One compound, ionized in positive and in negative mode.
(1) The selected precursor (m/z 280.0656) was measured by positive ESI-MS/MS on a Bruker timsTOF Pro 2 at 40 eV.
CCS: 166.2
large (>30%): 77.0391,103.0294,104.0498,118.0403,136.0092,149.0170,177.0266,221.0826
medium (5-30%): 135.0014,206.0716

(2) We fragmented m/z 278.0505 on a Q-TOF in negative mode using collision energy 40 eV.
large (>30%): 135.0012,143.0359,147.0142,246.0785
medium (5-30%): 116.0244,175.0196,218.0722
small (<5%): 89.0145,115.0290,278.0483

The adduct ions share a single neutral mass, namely 279.0583 from 280.0656 as [M+H]+, 279.0578 from 278.0505 as [M-H]-.
Formula	C14H9N5S
Fragments	from the [M+H]+ precursor, 136.0092 C6H4N2S+, 135.0014 C6H3N2S+, 103.0294 C6H3N2+, 77.0391 C6H5+
Smiles	S(c1ccc(C#N)cn1)c1nnc(-c2ccccc2)[nH]1
